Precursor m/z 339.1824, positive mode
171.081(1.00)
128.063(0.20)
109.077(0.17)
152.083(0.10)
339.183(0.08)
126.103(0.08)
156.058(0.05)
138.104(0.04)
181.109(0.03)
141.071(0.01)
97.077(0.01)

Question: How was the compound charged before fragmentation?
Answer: [M+H]+
Question: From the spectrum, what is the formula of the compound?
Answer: C19H22N4O2
Question: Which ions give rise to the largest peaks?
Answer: 171.081 C12H11O+; 152.083 C7H10N3O+; 128.063 C10H8+; 126.103 C6H12N3+; 109.077 C6H9N2+
Question: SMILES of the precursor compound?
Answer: COc1ccc2cc(CNC(=O)NCCc3ccnn3C)ccc2c1
Question: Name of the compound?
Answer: 1-[(6-methoxynaphthalen-2-yl)methyl]-3-[2-(1-methyl-1H-pyrazol-5-yl)ethyl]urea
Question: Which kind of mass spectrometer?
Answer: Bruker timsTOF Pro 2
Question: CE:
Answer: 20/40/60 eV combined
Question: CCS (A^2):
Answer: 172.3
